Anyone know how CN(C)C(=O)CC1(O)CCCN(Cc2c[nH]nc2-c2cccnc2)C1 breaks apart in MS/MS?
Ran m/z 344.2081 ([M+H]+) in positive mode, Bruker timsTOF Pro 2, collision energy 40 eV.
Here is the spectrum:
187.1449 19 C9H19N2O2+
169.1343 66 C9H17N2O+
158.0720 44 C9H8N3+
140.1075 13 C8H14NO+
131.0622 10 C8H7N2+
130.0654 16
124.0761 15 C7H10NO+
96.0810 100 C6H10N+
